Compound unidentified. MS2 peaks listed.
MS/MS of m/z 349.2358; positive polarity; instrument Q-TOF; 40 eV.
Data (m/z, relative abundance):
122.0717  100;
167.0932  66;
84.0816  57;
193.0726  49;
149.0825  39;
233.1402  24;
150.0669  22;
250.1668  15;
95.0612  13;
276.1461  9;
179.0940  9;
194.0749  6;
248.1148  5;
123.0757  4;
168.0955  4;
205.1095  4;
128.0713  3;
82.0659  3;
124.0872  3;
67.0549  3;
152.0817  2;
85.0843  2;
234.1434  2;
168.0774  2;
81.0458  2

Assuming [M+H]+, what neutral mass results? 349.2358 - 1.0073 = 348.2285 Da.
Candidates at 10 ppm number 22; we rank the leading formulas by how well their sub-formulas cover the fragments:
C17H28N6O2 +3.3 ppm, 97%
C12H29ClN10 +5.8 ppm, 64%
C12H26F2N10 -7.1 ppm, 63%
C16H32N2O6 +7.1 ppm, 63%
C17H36N2OS2 +4.6 ppm, 56%
Given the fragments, C17H28N6O2 is the most plausible formula (+3.3 ppm; RDBE 7).
How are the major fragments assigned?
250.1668 C12H20N5O+, loss of C5H9NO
233.1402 C12H17N4O+, loss of C5H12N2O
167.0932 C7H11N4O+, loss of C10H18N2O
150.0669 C7H8N3O+, loss of C10H21N3O
149.0825 C7H9N4+, loss of C10H20N2O2
122.0717 C6H8N3+, loss of C11H21N3O2
84.0816 C5H10N+, loss of C12H19N5O2; tetrahydropyridinium (piperidine type)
Putative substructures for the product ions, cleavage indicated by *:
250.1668 *N1CCC(NC(=O)c2cc(C)nc(NC)n2)CC1
233.1402 *CCC(CC*)NC(=O)c1cc(C)nc(NC)n1
167.0932 *NC(=O)c1cc(C)nc(NC)n1
150.0669 *C(=O)c1cc(C)nc(NC)n1
Final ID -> CNc1nc(C)cc(C(=O)NC2CCN(C(=O)NC(C)(C)C)CC2)n1 | C17H28N6O2
